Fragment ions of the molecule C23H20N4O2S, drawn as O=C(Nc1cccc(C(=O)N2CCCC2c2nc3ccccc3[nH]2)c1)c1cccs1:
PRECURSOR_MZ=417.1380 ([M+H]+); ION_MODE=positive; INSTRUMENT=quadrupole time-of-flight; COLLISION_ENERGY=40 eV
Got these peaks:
high	171.0922,230.0276
mid	110.9901,232.0251
low	119.0607,156.0683,169.0526,170.0596,184.0220,202.0321
Collision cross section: 198.0
